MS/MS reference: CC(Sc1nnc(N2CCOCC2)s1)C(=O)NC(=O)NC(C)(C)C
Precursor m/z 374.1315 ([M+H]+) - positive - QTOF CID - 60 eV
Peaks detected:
msms:
  - [69.045, 44]
  - [70.029, 9]
  - [72.044, 12]
  - [86.006, 31]
  - [86.060, 24]
  - [101.017, 6]
  - [112.063, 8]
  - [113.071, 100]
  - [114.055, 23]
  - [115.050, 12]
  - [130.032, 48]
  - [145.043, 5]
  - [145.985, 13]
  - [145.998, 8]
  - [154.098, 14]
  - [182.094, 5]
  - [203.019, 18]
  - [204.025, 11]
  - [230.043, 6]
